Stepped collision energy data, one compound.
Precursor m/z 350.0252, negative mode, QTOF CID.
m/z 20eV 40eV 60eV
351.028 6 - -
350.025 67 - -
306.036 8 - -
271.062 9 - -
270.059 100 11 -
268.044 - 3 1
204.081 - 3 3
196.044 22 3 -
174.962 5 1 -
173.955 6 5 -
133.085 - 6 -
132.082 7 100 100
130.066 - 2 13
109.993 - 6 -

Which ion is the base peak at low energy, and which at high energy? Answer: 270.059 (C15H12NO2S-) and 132.082 (C9H10N-), respectively.
- So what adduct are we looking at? [M-H]-
- What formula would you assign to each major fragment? 270.059 C15H12NO2S-, 196.044 C9H10NO2S-, 132.082 C9H10N-, 130.066 C9H8N-
- Identify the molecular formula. C16H14ClNO4S
- Translate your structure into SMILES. O=C(O)c1ccc(Cl)c(S(=O)(=O)Nc2ccc3c(c2)CCC3)c1
- Compound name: 4-chloro-3-[(2,3-dihydro-1H-inden-5-yl)sulfamoyl]benzoic acid
